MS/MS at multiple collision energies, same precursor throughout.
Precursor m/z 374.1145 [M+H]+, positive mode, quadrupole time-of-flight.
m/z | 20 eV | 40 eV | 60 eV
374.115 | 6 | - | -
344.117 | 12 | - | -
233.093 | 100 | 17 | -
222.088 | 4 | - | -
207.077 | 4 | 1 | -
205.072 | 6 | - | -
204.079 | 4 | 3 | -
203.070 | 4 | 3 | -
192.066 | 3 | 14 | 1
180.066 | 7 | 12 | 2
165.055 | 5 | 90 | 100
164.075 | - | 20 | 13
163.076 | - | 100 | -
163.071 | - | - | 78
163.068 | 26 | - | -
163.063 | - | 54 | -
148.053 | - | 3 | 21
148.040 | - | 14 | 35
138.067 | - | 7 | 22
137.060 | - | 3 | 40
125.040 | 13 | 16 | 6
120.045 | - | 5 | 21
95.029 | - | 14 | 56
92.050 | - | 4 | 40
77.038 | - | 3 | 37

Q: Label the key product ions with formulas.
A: 148.040 C8H6NO2+; 125.040 C7H6FO+; 120.045 C7H6NO+; 95.029 C6H4F+; 77.038 C6H5+
Q: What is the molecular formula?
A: C18H16FN3O5
Q: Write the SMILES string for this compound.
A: COc1ccc(-c2nonc2NC(=O)COc2ccc(F)cc2)cc1OC
